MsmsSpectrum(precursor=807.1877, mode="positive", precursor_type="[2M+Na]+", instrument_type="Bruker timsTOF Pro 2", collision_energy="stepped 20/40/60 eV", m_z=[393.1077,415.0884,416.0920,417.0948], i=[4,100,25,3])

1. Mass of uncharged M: 392.0984
2. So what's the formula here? C19H15F3N2O4
